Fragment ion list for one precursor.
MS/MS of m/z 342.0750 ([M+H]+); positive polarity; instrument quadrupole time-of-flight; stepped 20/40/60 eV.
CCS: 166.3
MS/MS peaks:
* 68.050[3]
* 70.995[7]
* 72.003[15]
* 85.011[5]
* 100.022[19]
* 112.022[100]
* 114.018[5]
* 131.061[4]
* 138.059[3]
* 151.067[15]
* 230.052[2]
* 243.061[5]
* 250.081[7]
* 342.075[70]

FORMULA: C14H16FN3O2S2
GROUPS: aniline nitrogen; sulfonamide; benzene ring; thiazole; aryl fluoride
SMILES: Cc1csc(CNc2ccc(F)c(N3CCCS3(=O)=O)c2)n1
